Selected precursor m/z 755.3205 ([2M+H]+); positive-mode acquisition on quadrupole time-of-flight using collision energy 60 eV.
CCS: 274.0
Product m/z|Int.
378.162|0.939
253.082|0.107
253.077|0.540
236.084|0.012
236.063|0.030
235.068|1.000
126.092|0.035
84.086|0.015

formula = C19H21F2N3O3
name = (cyclopentylcarbamoyl)methyl 1-(2,4-difluorophenyl)-3,5-dimethyl-1H-pyrazole-4-carboxylate
smiles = Cc1nn(-c2ccc(F)cc2F)c(C)c1C(=O)OCC(=O)NC1CCCC1
